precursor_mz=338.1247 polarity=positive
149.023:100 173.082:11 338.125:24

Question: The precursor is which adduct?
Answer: [M+H]+
Question: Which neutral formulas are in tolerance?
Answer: C17H15N5O3 (-0.2 ppm), C10H21F2NO9 (-3.0 ppm), C14H16FN5O4 (-3.6 ppm); 28 CHNOPSFCl formulas within 5 ppm
Question: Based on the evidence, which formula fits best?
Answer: C17H15N5O3
Question: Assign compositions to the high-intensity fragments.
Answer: 173.082 C9H9N4+; 149.023 C8H5O3+
Question: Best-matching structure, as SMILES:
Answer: C1Oc2ccc(C(=O)NCc3nccnc3-c3cnn(C)c3)cc2O1
Question: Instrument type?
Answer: Orbitrap ID-X
Question: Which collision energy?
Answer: 20% (normalized)
